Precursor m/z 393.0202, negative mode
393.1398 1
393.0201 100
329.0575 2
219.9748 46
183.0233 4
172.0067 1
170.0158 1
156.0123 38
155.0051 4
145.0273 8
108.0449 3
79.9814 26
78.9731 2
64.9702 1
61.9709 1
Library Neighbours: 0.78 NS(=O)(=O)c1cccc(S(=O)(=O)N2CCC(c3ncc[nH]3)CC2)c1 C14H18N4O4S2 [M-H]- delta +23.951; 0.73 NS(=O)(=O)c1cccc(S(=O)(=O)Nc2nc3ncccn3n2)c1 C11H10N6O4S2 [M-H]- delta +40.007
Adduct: [M-H]-
Formula: C14H13F3N2O4S2
Fragments: 219.9748 C6H6NO4S2-; 156.0123 C6H6NO2S-; 145.0273 C7H4F3-; 79.9814 H2NO2S-
Smiles: NS(=O)(=O)c1cccc(S(=O)(=O)NCc2ccc(C(F)(F)F)cc2)c1
Name: N1-{[4-(trifluoromethyl)phenyl]methyl}benzene-1,3-disulfonamide
Instrument: Bruker timsTOF Pro 2
Collision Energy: stepped 20/40/60 eV
Ccs: 181.2
